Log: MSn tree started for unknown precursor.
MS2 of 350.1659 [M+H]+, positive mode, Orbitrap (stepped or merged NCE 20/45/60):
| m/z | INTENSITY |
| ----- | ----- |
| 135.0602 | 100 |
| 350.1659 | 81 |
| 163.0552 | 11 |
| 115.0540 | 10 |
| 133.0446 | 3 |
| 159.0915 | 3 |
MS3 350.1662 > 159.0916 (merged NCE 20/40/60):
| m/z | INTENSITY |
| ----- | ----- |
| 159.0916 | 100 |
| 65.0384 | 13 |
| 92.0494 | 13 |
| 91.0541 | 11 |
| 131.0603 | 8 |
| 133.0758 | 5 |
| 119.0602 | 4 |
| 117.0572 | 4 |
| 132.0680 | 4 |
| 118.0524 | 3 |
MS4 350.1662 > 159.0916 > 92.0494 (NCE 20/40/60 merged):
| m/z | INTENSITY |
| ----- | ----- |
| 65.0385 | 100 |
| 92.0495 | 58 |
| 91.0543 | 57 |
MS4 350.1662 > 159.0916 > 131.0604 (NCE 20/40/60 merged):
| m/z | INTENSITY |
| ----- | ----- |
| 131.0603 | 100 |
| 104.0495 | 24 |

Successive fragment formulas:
C21H21FN3O+ -(C11H10FNO)-> C10H11N2+ -(C4H5N)-> C6H6N+
C21H21FN3O+ -(C11H10FNO)-> C10H11N2+ -(C2H4)-> C8H7N2+
FORMULA	C21H20FN3O
SMILES	O=C(N1CC(n2c(C)nc3ccccc32)C1)C1(c2ccc(F)cc2)CC1
